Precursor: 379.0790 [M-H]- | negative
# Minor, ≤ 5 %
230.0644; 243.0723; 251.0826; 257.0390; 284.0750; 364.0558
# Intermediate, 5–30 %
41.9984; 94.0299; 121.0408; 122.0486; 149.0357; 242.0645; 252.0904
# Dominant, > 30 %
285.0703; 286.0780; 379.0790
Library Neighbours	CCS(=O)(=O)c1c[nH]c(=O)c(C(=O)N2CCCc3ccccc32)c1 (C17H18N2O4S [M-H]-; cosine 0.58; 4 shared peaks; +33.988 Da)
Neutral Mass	380.0864
Candidate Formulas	C17H20N2O4S2 (-0.5 ppm), C19H21ClO4S (+3.6 ppm), C12H21ClF3N2O4P (-4.4 ppm); 88 CHNOPSFCl formulas within 5 ppm
Formula	C17H20N2O4S2
Fragments	286.0780 C15H14N2O2S-, 285.0703 C15H13N2O2S-, 242.0645 C14H12NOS-, 230.0644 C13H12NOS-, 41.9984 CNO-
Smiles	COc1ccc(NC(=O)c2csc3c2CCCC3)cc1NS(C)(=O)=O
Instrument	Orbitrap ID-X, MSn scans merged into one pseudo-MS2
Collision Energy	merged NCE 20/40/45/60
